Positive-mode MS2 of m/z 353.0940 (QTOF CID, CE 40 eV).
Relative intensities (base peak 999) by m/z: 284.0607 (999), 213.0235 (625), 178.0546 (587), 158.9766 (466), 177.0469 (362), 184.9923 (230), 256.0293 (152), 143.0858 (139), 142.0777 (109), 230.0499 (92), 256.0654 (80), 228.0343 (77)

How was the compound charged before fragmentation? [M+H]+. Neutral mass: 352.0858. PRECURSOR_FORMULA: C16H19Cl2N4O+. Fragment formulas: 284.0607 C14H16Cl2NO+; 213.0235 C11H11Cl2+; 178.0546 C11H11Cl+. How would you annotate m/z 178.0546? C11H11Cl+. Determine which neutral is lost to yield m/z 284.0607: C2H3N3. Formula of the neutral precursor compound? C16H18Cl2N4O. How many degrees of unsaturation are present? 9. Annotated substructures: amide, benzene ring, piperidine, aryl chloride. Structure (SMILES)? c1(Cl)cccc(Cl)c1C1CCN(C(=O)CCn2cncn2)CC1. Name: 1-[4-(2,6-dichlorophenyl)piperidin-1-yl]-3-(1H-1,2,4-triazol-1-yl)propan-1-one.
